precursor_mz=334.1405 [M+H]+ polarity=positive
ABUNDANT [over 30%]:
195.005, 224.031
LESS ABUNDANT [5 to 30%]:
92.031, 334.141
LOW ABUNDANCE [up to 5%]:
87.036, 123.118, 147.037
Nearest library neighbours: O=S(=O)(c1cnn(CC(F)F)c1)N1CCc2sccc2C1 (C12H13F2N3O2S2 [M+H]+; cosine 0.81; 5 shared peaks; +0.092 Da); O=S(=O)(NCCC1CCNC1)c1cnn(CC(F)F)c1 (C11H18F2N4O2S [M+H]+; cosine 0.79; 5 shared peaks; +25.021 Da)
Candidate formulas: C14H21F2N3O2S (+2.9 ppm), C11H25FNO7P (-6.1 ppm), C15H22F2NO3P (+8.1 ppm); 53 CHNOPSFCl formulas within 10 ppm
Provide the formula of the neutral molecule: C14H21F2N3O2S
Parent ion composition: C14H22F2N3O2S+
Annotate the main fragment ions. 195.005 C5H5F2N2O2S+
Loss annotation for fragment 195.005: C9H17N
Tentative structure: CC(C)(C)C1=CCN(S(=O)(=O)c2cnn(CC(F)F)c2)CC1
Instrument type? Bruker timsTOF Pro 2
Energy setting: stepped 20/40/60 eV
CCS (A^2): 176.1
